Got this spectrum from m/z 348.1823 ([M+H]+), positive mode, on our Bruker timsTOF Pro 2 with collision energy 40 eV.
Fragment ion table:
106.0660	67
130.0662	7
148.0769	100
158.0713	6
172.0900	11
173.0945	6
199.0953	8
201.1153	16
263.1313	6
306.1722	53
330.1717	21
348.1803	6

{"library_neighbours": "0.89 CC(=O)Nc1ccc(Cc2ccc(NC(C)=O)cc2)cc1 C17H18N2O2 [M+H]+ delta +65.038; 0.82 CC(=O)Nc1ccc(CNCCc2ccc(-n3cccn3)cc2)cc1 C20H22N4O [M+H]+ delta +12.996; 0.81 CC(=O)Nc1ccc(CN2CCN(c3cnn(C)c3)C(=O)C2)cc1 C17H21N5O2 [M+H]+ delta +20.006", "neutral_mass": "347.1746", "formula": "C20H21N5O", "fragments": "263.1313 C16H15N4+; 201.1153 C11H13N4+; 172.0900 C10H10N3+; 148.0769 C9H10NO+; 130.0662 C9H8N+; 106.0660 C7H8N+", "smiles": "CC(=O)Nc1cccc(CN2CCn3c(nnc3-c3ccccc3)C2)c1"}
